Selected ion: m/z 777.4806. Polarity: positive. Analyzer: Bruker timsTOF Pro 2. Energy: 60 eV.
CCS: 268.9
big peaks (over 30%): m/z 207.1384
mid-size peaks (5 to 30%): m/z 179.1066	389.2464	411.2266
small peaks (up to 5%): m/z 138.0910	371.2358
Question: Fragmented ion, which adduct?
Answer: [2M+H]+
Question: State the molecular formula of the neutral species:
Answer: C22H32N2O4
Question: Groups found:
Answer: amide, lactam, benzene ring
Question: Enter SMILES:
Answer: CCOc1ccc(C(C)(C)C(=O)NC2CCC(=O)NC23CCC3)cc1OCC
Question: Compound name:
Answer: 2-(3,4-diethoxyphenyl)-2-methyl-N-{6-oxo-5-azaspiro[3.5]nonan-9-yl}propanamide
